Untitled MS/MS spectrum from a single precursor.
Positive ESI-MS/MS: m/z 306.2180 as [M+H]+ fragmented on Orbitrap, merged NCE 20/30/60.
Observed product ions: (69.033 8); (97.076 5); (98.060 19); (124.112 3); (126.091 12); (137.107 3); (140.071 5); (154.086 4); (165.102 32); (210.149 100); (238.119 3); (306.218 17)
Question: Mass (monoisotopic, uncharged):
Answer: 305.2103
Question: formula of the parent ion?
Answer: C17H28N3O2+
Question: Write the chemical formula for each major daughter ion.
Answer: 210.149 C12H20NO2+; 165.102 C9H13N2O+; 154.086 C8H12NO2+; 140.071 C7H10NO2+; 126.091 C7H12NO+; 98.060 C5H8NO+; 97.076 C5H9N2+; 69.033 C4H5O+
Question: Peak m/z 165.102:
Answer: C9H13N2O+
Question: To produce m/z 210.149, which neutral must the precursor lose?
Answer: C5H8N2
Question: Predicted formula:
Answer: C17H27N3O2
Question: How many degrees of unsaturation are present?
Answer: 6
Question: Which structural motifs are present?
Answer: amide; piperidine; pyrazole
Question: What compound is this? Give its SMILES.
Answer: Cc1cc(C)n(CCCC(=O)N2CCC3(CCCO3)CC2)n1
